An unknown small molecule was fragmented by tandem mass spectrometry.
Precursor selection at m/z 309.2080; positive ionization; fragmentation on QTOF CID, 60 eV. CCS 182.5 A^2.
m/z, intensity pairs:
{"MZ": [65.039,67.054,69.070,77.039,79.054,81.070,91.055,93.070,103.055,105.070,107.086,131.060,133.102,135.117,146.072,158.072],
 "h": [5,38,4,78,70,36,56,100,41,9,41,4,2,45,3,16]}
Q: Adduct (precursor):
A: [M+H]+
Q: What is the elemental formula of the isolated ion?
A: C19H25N4+
Q: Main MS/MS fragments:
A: 158.072 C9H8N3+, 135.117 C10H15+, 107.086 C8H11+, 105.070 C8H9+, 93.070 C7H9+, 81.070 C6H9+, 79.054 C6H7+, 77.039 C6H5+
Q: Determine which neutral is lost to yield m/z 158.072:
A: C10H17N
Q: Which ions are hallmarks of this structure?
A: 77.039 = phenyl
Q: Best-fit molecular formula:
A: C19H24N4
Q: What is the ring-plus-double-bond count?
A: 10
Q: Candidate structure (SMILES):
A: C1C2CC3CC1CC(C2)C3NCc1ncn(-c2ccccc2)n1
